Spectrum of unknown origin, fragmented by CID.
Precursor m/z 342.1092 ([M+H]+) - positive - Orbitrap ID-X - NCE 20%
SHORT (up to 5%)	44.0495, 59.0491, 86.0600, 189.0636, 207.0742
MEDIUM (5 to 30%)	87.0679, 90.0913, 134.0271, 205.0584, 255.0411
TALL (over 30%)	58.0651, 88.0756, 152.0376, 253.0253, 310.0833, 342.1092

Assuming [M+H]+, subtracting the adduct gives 342.1092 - 1.0073 = 341.1019 Da for the neutral.
Mass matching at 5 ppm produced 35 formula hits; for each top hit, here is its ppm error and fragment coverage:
C10H15N9O3S +0.2 ppm, 100%
C12H18F3N3O3S -0.5 ppm, 100%
C14H16FN3O6 -1.1 ppm, 100%
C10H12F5N7O -1.2 ppm, 100%
C15H20FN3OS2 -3.7 ppm, 100%
Both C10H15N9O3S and C12H18F3N3O3S rationalize the MS/MS pattern to the same extent, and the correct formula is C12H18F3N3O3S (-0.5 ppm, RDBE 4).
Fragments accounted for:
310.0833 C11H15F3N3O2S+, loss of methanol (CH4O)
253.0253 C8H8F3N2O2S+, loss of C4H11NO
152.0376 C4H10NO3S+, loss of C8H9F3N2
88.0756 C4H10NO+, loss of C8H9F3N2O2S
58.0651 C3H8N+, loss of C9H11F3N2O3S
Bond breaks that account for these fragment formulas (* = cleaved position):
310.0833 *CCN(C)S(=O)(=O)c1cnc(NCC)c(C(F)(F)F)c1
253.0253 *S(=O)(=O)c1cnc(NCC)c(C(F)(F)F)c1
152.0376 *S(=O)(=O)N(C)CCOC
88.0756 *N(C)CCOC
Everything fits CCNc1ncc(S(=O)(=O)N(C)CCOC)cc1C(F)(F)F, a C12H18F3N3O3S molecule.
